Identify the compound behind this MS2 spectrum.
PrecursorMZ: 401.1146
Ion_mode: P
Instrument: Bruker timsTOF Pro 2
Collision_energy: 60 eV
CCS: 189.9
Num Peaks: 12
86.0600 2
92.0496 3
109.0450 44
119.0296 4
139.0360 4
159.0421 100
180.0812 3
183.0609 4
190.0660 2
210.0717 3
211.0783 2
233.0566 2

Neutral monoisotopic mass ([M+H]+): 401.1146 - 1.0073 = 400.1073 Da
Mass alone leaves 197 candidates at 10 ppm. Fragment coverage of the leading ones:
C16H14ClFN10 -0.6 ppm, 100%
C16H13F5N6O +0.6 ppm, 100%
C20H17FN2O6 +0.6 ppm, 100%
C18H19F3N2O3S +1.2 ppm, 100%
C10H15F3N8O6 +1.6 ppm, 100%
Fragments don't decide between C18H19F3N2O3S and C16H14ClFN10 here. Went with C18H19F3N2O3S (+1.2 ppm, RDBE 9).
Can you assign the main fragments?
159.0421 C8H6F3+, loss of C10H14N2O3S
119.0296 C8H4F+, loss of C10H16F2N2O3S
109.0450 C7H6F+, loss of C11H14F2N2O3S
92.0496 C6H6N+, loss of C12H14F3NO3S
Assign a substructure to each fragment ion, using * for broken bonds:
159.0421 *Cc1ccccc1C(F)(F)F
92.0496 *Nc1cccc(*)c1
Final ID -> O=S(=O)(c1cccc(NCc2ccccc2C(F)(F)F)c1)N1CCOCC1 | C18H19F3N2O3S
